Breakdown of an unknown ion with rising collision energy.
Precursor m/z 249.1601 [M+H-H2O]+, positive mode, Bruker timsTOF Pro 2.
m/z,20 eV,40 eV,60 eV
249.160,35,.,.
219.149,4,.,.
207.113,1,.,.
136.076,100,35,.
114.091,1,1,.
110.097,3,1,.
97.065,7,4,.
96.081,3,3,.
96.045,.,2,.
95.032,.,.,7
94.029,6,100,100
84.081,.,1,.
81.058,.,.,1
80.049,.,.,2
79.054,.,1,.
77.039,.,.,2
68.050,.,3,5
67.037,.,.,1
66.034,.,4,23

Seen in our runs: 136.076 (C8H10NO+) tops the low-energy scan, 94.029 (C5H4NO+) tops the high-energy scan.
Q: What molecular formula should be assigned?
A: C14H22N2O3
Q: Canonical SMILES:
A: CC(C)n1cccc1C(=O)NCC1(O)CCOCC1
